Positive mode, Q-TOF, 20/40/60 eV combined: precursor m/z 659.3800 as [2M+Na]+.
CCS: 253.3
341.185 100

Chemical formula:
C18H26N2O3
